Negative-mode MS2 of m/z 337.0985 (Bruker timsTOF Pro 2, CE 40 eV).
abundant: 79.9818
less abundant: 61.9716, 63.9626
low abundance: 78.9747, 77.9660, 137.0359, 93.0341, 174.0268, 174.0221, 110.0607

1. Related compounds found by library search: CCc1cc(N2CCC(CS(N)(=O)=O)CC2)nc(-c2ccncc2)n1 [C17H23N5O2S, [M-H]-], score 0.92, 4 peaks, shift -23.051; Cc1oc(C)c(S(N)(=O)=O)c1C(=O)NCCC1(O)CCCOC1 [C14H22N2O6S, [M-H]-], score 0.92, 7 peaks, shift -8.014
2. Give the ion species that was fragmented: [M-H]-
3. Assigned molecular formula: C14H18N4O4S
4. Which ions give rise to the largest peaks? 79.9818 H2NO2S-, 78.9747 HNO2S-, 77.9660 NO2S-, 63.9626 O2S-, 61.9716 NOS-
5. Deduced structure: N(CCC1(CCC#C)N=N1)C(=O)c1c(C)oc(C)c1S(N)(=O)=O
